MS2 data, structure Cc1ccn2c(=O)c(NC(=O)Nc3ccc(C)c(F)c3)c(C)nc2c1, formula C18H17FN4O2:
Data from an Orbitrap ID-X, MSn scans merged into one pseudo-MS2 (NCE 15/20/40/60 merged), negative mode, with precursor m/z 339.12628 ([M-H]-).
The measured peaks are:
106.06625 2 C7H8N-
107.06141 21
124.05658 16 C7H7FN-
131.06142 21 C8H7N2-
133.07700 6 C8H9N2-
158.07219 3 C9H8N3-
187.07473 3 C10H9N3O-
188.08268 100 C10H10N3O-
214.06191 60 C11H8N3O2-
339.12537 3 C18H16FN4O2-
